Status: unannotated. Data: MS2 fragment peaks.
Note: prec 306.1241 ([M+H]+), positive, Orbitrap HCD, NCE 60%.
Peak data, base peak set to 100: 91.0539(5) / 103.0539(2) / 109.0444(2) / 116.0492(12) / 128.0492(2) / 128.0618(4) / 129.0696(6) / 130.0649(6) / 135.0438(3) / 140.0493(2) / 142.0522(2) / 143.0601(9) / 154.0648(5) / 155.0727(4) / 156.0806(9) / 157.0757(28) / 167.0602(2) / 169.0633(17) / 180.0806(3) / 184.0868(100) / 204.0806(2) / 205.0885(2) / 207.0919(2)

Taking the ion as [M+H]+, the neutral mass is 306.1241 - 1.0073 = 305.1168 Da.
A 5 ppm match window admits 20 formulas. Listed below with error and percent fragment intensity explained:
C18H15N3O2 +1.3 ppm, 98%
C15H16FN3O3 -2.4 ppm, 98%
C8H13F2N9O2 +2.6 ppm, 98%
C8H16FN9OS -4.7 ppm, 96%
Rather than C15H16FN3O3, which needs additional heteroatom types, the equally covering C18H15N3O2 is selected (+1.3 ppm, RDBE 13).
Reading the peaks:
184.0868 C11H10N3+, loss of C7H6O2
169.0633 C10H7N3+, loss of C8H9O2
157.0757 C10H9N2+, loss of C8H7NO2
143.0601 C9H7N2+, loss of C9H9NO2
116.0492 C8H6N+, loss of C10H10N2O2
Cleaved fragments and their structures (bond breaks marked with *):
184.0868 *C1Nc2ccccc2-c2cc(C)nn21
169.0633 *c1cc2n(n1)C(*)Nc1ccccc1-2
157.0757 *c1ccccc1-c1cc(C)nn1*
Taken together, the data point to 5-Benzo[1,3]dioxol-5-yl-2-methyl-5,6-dihydro-pyrazolo[1,5-c]quinazoline (C18H15N3O2; Cc1cc2n(n1)C(c1ccc3c(c1)OCO3)Nc1ccccc1-2).
